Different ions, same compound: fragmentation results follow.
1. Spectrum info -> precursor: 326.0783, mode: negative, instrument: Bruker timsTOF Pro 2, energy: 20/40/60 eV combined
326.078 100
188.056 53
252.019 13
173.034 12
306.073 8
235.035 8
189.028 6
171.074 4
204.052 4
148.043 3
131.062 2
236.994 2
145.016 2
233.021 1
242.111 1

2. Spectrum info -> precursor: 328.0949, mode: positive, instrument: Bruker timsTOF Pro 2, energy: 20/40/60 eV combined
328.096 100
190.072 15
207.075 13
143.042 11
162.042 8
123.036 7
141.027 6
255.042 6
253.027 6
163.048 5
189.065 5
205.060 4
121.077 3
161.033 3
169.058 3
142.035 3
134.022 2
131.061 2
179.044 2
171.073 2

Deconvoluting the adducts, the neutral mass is 327.0856 from 326.0783 as [M-H]-; 327.0876 from 328.0949 as [M+H]+.
{"formula": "C11H16F3N3O3S", "fragments": "from the [M+H]+ precursor, 255.042 C8H10F3N2O2S+; 253.027 C8H8F3N2O2S+; 163.048 C6H6F3N2+", "smiles": "c1(NCC)ncc(S(=O)(=O)N(C)CCO)cc1C(F)(F)F"}
